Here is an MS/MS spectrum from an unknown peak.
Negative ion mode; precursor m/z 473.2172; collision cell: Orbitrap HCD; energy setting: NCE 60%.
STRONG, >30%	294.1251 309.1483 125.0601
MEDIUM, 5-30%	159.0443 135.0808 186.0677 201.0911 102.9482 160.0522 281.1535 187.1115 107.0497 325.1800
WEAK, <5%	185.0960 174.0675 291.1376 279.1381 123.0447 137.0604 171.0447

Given [M-H]-, one obtains M = 473.2172 + 1.0073 = 474.2245 Da.
98 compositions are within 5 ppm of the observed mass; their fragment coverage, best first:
C27H35FO4S +1.0 ppm, 97%
C20H27FN10O3 -1.4 ppm, 97%
C26H34O8 -1.9 ppm, 97%
C19H31FN6O7 +1.4 ppm, 95%
Result: C26H34O8 (-1.9 ppm, RDBE 10). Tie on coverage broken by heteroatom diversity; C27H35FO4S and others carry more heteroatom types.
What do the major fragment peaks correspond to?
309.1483 C20H21O3-, loss of C6H12O5
294.1251 C19H18O3-, loss of C7H15O5
159.0443 C10H7O2-, loss of C16H26O6
135.0808 C9H11O-, loss of C17H22O7
125.0601 C7H9O2-, loss of C19H24O6
Candidate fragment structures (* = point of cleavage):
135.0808 *C(C)C1=CC(=O)C=CC1(*)C
Verdict: Methylprednisolone hemisuccinate, formula C26H34O8, SMILES CC1CC2C(C(O)CC3(C)C2CCC3(O)C(=O)COC(=O)CCC(=O)O)C2(C)C=CC(=O)C=C12.
